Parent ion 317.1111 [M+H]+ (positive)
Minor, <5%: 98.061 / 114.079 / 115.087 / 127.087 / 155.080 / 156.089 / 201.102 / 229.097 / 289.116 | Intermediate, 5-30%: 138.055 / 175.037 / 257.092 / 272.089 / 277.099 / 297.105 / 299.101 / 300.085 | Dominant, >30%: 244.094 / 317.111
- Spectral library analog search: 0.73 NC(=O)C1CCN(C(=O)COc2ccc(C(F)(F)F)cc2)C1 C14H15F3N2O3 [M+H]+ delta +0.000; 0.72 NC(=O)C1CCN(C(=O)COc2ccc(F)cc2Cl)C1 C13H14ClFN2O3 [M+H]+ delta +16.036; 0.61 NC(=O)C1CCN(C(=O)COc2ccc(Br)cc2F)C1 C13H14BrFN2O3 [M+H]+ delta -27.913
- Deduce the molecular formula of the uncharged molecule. C14H15F3N2O3
- Detected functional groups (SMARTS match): amide, benzene ring, pyrrolidine, trifluoromethyl
- Compound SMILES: NC(=O)C1CCN(C(=O)COc2cccc(C(F)(F)F)c2)C1
- MS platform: Bruker timsTOF Pro 2
- Which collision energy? 20 eV
- CCS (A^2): 170.6
